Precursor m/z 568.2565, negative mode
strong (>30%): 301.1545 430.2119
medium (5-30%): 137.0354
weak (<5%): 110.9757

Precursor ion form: [M-H]-
Formula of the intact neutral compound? C32H35N5O5
What's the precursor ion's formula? C32H34N5O5-
Which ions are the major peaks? 430.2119 C26H28N3O3-, 301.1545 C17H21N2O3-, 137.0354 C6H5N2O2-
Rings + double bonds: 18
Structural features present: amide, methoxy, nitro, urea, benzene ring, indole
Predicted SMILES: COc1ccc(C2(CNC(=O)C(Cc3c[nH]c4ccccc34)NC(=O)Nc3ccc([N+](=O)[O-])cc3)CCCCC2)cc1
Which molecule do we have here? ML-18
Which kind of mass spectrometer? Orbitrap ID-X
Which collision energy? NCE 20
